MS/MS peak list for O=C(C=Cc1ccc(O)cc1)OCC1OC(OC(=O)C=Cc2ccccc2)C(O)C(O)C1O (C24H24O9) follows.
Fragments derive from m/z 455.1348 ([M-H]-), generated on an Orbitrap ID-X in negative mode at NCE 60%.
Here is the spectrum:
117.0344 (47.7) C8H5O-
119.0501 (9.2) C8H7O-
133.0658 (2.1) C9H9O-
145.0294 (100.0) C9H5O2-
147.0451 (3.2) C9H7O2-
161.0608 (5.7) C10H9O2-
